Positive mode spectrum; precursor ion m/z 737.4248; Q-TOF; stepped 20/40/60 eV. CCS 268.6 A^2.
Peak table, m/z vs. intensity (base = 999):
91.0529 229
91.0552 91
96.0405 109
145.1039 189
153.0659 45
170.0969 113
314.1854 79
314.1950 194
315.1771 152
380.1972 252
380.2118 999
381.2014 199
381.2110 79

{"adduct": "[2M+Na]+", "formula": "C19H27N5O2", "groups": "amide; piperidine; pyrazole", "smiles": "Cc1ccn(C2CCN(C(=O)C3CCOC3c3cnn(C)c3C)CC2)n1"}
